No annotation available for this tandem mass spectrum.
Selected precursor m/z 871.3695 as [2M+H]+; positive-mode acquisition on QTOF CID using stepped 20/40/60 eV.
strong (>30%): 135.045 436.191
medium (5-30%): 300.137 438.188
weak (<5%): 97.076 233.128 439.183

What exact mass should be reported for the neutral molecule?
435.1828
Formula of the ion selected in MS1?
C42H59N6O10S2+
Fragment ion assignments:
300.137 C13H22N3O3S+
The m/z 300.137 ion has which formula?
C13H22N3O3S+
So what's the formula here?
C21H29N3O5S
rdbe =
9
Please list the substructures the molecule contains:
amide; sulfone; tertiary amine; benzene ring; piperazine
Connectivity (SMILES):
O=C(CN1CCN(Cc2ccc3c(c2)OCO3)CC1)N(C1CC1)C1CCS(=O)(=O)C1
Identified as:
2-{4-[(1,3-dioxaindan-5-yl)methyl]piperazin-1-yl}-N-cyclopropyl-N-(1,1-dioxo-1lambda6-thiolan-3-yl)acetamide
